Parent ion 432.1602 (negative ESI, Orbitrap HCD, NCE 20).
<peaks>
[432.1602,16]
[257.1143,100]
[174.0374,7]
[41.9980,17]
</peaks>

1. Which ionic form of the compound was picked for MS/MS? [M-H]-
2. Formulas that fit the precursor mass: C13H29ClFN7O4S (+0.1 ppm), C18H28FN3O6S (-1.9 ppm), C15H25F5N5O2P (+2.0 ppm), C22H23N7OS (-2.3 ppm); 79 CHNOPSFCl formulas within 5 ppm
3. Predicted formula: C22H23N7OS
4. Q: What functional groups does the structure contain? amide; benzene ring; pyrazole; thiazole; pyrimidine
5. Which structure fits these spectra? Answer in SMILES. Cc1cc(C)n(-c2cc(NCCNC(=O)c3sc(-c4ccccc4)nc3C)ncn2)n1
